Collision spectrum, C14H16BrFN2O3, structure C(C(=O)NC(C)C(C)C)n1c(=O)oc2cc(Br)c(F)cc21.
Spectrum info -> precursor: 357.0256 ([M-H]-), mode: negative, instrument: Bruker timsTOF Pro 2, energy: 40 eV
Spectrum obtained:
strong (>30%): 215.947 [C7H4BrFNO-]
medium (5-30%): 78.919 [Br-] 162.024 [C8H3FN2O-] 229.926 [C7H2BrFNO2-] 241.950 [C8H4BrFN2O-] 243.941 [C8H4BrFNO2-]
weak (<5%): 135.013 [C7H2FNO-] 136.020
